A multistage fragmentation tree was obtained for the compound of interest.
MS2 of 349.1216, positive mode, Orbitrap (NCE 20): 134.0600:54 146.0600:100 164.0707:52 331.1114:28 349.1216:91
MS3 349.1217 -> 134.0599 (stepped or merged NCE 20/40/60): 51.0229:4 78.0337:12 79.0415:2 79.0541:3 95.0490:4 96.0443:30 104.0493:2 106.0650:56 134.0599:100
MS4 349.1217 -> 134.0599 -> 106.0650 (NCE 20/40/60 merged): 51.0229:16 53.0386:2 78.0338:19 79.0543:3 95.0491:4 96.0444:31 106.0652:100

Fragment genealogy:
C17H21N2O4S+ -(C9H13NO3S)-> C8H8NO+ -(CO)-> C7H8N+
Adduct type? [M+H]+. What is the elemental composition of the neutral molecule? C17H20N2O4S. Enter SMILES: Cc1ccc(C)c(S(=O)(=O)NCC(Cc2ccccn2)C(=O)O)c1.
